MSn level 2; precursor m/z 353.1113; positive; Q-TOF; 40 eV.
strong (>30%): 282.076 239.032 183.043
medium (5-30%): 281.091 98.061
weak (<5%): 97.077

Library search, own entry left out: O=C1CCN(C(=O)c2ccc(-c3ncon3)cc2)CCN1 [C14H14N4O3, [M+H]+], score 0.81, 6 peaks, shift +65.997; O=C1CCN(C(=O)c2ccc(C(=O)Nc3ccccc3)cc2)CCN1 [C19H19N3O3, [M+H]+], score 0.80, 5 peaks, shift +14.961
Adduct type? [M+H]+
Molecule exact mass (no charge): 352.1035
Formula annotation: C17H15F3N2O3
For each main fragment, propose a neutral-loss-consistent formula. 282.076 C14H11F3NO2+, 281.091 C14H12F3N2O+, 239.032 C12H6F3O2+, 183.043 C10H6F3+, 98.061 C5H8NO+
Q: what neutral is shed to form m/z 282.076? C3H5NO
SMILES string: O=C1CCN(C(=O)c2ccc(-c3cccc(C(F)(F)F)c3)o2)CCN1
